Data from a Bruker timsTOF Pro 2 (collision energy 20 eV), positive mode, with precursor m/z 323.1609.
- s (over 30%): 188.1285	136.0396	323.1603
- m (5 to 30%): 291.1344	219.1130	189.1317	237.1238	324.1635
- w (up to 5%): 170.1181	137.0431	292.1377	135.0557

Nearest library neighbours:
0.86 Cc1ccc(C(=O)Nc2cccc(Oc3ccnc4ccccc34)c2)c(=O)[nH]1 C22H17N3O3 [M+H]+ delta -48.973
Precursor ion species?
[M+H]+
Neutral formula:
C16H22N2O5
Which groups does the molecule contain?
ester; amide; methoxy; pyridine
Canonical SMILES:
COC(=O)CCN(CC1CCCO1)C(=O)c1ccc(C)[nH]c1=O
